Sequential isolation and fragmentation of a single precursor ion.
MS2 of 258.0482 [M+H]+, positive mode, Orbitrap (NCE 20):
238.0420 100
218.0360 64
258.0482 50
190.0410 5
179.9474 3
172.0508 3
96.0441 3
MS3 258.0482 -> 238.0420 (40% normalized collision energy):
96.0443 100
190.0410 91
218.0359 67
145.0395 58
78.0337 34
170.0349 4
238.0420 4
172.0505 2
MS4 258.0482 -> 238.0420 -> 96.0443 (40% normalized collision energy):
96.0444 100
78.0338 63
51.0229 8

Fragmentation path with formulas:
C10H7F3N3O2+ -(FH)-> C10H6F2N3O2+
Candidate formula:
C10H6F3N3O2
Structure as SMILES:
n1ccccc1-n1ncc(C(=O)O)c1C(F)(F)F
Name:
1-(pyridin-2-yl)-5-(trifluoromethyl)-1H-pyrazole-4-carboxylic acid
